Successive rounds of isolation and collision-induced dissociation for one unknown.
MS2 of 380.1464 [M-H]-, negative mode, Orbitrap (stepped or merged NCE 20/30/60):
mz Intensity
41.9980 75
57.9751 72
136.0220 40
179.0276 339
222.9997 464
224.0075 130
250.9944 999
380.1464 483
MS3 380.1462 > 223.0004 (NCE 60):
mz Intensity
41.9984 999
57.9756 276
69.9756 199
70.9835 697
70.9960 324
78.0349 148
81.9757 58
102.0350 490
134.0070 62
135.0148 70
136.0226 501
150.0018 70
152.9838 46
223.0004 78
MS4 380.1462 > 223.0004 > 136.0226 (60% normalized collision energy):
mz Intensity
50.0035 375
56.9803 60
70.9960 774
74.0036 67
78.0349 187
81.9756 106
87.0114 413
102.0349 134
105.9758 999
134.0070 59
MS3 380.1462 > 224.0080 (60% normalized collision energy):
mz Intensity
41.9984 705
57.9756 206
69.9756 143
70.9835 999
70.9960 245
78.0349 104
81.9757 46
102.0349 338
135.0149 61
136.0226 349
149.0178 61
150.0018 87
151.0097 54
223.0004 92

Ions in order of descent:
C18H26N3O2S2- -(C9H19NO)-> C9H7N2OS2-
C18H26N3O2S2- -(C9H18NO)-> C9H8N2OS2-
Formula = C18H27N3O2S2
Smiles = CCCCN(CCCC)C(=O)CSc1nc2sc(C)c(C)c2c(=O)[nH]1
